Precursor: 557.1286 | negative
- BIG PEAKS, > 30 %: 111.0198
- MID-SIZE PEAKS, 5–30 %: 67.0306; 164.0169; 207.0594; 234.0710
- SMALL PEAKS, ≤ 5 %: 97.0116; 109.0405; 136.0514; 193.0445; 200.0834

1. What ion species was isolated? [2M-H]-
2. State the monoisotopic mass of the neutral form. 279.0678
3. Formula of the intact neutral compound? C12H13N3O3S
4. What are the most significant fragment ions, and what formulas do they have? 234.0710 C11H12N3OS-, 111.0198 C4H3N2O2-, 109.0405 C5H5N2O-, 97.0116 C5H5S-, 67.0306 C3H3N2-
5. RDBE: 8
6. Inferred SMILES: Cc1csc(C(=O)NCCn2cnc(C(=O)O)c2)c1
7. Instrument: Bruker timsTOF Pro 2
8. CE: 60 eV
9. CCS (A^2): 213.8
